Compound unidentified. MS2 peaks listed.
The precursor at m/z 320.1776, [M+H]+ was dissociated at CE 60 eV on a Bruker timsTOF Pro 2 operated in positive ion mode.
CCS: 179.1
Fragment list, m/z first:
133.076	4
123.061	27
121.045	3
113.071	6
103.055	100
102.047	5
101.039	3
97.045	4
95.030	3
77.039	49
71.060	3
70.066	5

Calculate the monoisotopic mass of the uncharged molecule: 319.1696. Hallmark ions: 77.039 = phenyl. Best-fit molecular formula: C17H22FN3O2. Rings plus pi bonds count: 8. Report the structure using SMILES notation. CC(c1cccc(F)c1)N1CCN(C(=O)C(=O)NC2CC2)CC1. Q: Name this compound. N-cyclopropyl-2-{4-[1-(3-fluorophenyl)ethyl]piperazin-1-yl}-2-oxoacetamide.
